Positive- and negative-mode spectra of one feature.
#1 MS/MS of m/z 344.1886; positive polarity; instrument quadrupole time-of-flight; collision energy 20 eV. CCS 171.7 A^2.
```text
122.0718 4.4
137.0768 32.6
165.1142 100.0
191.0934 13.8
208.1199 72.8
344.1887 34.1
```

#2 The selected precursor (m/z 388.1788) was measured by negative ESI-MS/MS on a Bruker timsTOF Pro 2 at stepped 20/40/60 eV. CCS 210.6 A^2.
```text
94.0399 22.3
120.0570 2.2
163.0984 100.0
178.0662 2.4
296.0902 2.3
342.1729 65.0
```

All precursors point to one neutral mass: 343.1813 from 344.1886 as [M+H]+; 343.1806 from 388.1788 as [M+HCOO]-.
FORMULA: C18H22FN5O
FRAGMENTS: from the [M+HCOO]- precursor, 342.1729 C18H21FN5O-; 163.0984 C8H11N4-; 94.0399 C4H4N3-
SMILES: Cc1ccc(C(C)NC(=O)N2CCN(c3cccnn3)CC2)cc1F
